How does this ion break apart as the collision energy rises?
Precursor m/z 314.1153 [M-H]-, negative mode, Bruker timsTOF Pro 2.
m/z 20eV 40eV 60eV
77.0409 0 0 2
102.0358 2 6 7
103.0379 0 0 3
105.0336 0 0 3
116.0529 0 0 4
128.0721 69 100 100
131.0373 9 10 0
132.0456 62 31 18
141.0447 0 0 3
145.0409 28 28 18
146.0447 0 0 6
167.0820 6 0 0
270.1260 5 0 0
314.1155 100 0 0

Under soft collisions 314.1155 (C16H16N3O4-) leads; under hard collisions 128.0721 (C6H10NO2-) leads.
Question: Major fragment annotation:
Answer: 145.0409 C8H5N2O-, 132.0456 C8H6NO-, 128.0721 C6H10NO2-
Question: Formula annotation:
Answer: C16H17N3O4
Question: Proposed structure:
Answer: c12ccccc1cnn(CC(=O)N1CCCCC1C(=O)O)c2=O
